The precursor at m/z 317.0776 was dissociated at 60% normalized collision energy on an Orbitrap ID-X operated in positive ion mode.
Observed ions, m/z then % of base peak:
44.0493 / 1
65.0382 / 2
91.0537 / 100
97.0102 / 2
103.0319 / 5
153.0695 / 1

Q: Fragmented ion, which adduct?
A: [M+H]+
Q: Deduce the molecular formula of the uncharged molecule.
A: C16H16N2OS2
Q: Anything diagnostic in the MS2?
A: 91.0537 = benzyl/tropylium
Q: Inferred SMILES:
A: O=C(Cc1cccs1)N1CCN=C1SCc1ccccc1
